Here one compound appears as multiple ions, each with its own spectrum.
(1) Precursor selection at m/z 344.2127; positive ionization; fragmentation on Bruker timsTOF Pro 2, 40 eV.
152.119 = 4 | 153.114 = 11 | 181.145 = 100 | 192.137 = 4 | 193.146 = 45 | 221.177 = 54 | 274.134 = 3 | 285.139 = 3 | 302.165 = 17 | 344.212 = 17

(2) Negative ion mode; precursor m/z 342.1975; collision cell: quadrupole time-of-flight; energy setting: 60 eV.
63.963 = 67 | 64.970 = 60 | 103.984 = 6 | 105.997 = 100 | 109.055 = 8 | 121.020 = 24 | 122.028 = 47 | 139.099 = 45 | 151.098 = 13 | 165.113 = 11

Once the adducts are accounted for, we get 343.2054 from 344.2127 as [M+H]+, 343.2048 from 342.1975 as [M-H]-.
FORMULA	C15H29N5O2S
FRAGMENTS	from the [M+H]+ precursor, 302.165 C12H24N5O2S+; 221.177 C12H21N4+; 193.146 C10H17N4+; 181.145 C9H17N4+; 153.114 C7H13N4+
SMILES	CCCCc1nnc(N2CCC(S(=O)(=O)NC(C)C)C2)n1CC
